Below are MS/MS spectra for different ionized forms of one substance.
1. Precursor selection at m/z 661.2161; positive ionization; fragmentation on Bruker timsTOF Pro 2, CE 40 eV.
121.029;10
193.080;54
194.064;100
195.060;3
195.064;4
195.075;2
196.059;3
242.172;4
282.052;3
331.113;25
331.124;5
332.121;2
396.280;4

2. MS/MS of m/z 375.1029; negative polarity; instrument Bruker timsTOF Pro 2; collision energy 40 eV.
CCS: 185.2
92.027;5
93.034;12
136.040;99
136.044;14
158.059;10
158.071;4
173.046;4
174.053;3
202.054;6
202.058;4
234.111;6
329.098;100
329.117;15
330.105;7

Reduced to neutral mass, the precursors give 330.1044 from 661.2161 as [2M+H]+, 330.1047 from 375.1029 as [M+HCOO]-.
Q: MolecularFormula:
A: C17H18N2O3S
Q: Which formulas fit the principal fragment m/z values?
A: from the [2M+H]+ precursor, 194.064 C10H12NOS+; 193.080 C10H13N2S+; 121.029 C7H5O2+
Q: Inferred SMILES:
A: CN1C(=O)CCC(NC(=O)c2cccc(O)c2)C1c1cccs1
Q: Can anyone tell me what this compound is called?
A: 3-hydroxy-N-[1-methyl-6-oxo-2-(thiophen-2-yl)piperidin-3-yl]benzamide
